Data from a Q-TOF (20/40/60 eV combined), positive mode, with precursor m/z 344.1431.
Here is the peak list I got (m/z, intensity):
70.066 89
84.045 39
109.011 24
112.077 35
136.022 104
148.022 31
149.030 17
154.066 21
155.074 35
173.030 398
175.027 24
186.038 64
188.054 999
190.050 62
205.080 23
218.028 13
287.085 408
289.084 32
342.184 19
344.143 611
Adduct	[M+H]+
Formula	C18H21N3O2S
Smiles	CCN1CC(C(=O)N2CCCC2c2nc3ccccc3s2)CC1=O
